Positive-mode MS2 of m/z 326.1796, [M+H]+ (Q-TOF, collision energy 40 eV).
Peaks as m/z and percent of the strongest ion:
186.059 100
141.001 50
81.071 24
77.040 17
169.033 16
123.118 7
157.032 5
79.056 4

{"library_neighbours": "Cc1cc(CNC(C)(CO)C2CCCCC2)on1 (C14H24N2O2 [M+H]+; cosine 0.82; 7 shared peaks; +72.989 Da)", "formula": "C17H27NO3S", "diagnostic_ions": "77.040 = phenyl", "groups": "sulfone; alcohol; secondary amine; benzene ring", "smiles": "C1CCCC(C(C)(CO)NCCS(=O)(=O)c2ccccc2)C1"}
